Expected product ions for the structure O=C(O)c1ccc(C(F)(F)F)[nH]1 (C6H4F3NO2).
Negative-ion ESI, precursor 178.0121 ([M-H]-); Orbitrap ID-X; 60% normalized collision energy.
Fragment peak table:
41.998 | 26; 42.998 | 11; 50.003 | 49; 64.019 | 7 "C4H2N-"; 74.003 | 100 "C5N-"; 87.005 | 7; 88.000 | 6; 94.009 | 69 "C5HFN-"; 112.020 | 8 "C5H3FNO-"; 134.023 | 17 "C5H3F3N-"
